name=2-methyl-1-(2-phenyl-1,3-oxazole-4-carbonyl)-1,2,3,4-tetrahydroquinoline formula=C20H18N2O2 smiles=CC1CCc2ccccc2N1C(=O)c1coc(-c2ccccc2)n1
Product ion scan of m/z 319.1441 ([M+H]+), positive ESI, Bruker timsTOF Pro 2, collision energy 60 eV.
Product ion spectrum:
[77.039, 42](C6H5+) [89.039, 324](C7H5+) [116.050, 999](C8H6N+) [128.050, 46](C9H6N+) [131.073, 21](C9H9N+) [132.081, 32](C9H10N+) [144.045, 99](C9H6NO+)
Ion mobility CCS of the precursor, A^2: 176.3
